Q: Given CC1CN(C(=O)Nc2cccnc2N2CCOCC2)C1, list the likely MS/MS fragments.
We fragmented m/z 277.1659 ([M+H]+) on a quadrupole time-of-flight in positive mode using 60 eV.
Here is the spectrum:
Strong [> 30 %] at m/z 91.0293 / 120.0560 / 134.0717 / 136.0510.
Medium [5–30 %] at m/z 78.0340 / 93.0451 / 103.0293 / 107.0606 / 119.0242 / 135.0557 / 160.0511 / 162.0671.
CCS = 163.3
